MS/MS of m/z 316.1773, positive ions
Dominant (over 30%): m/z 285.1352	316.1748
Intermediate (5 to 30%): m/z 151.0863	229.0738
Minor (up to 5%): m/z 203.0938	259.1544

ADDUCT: [M+H]+
FORMULA: C16H21N5O2
FRAGMENTS: 285.1352 C15H17N4O2+; 229.0738 C11H9N4O2+; 151.0863 C8H11N2O+
NEUTRAL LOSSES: CH5N (methylamine) to 285.1352
SMILES: CNC(=O)Nc1ccc(NC(=O)c2cnn(CC(C)C)c2)cc1
INSTRUMENT: Bruker timsTOF Pro 2
COLLISION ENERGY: 20 eV
CCS: 176.4
